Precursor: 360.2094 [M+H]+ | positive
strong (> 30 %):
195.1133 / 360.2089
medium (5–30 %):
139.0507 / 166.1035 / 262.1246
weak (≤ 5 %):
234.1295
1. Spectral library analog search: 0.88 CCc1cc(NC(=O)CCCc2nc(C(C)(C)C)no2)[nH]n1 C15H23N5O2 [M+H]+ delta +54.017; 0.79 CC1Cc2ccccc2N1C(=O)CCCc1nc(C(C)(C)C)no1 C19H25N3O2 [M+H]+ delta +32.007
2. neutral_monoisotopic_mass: 359.2009
3. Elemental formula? C20H26FN3O2
4. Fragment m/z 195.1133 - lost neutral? C10H12FN
5. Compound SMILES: Cc1ccc(F)c2c1N(C(=O)CCCc1nc(C(C)(C)C)no1)CCC2
6. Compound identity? 4-(3-tert-butyl-1,2,4-oxadiazol-5-yl)-1-(5-fluoro-8-methyl-1,2,3,4-tetrahydroquinolin-1-yl)butan-1-one
7. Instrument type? Bruker timsTOF Pro 2
8. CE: 20 eV
9. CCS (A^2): 188.2
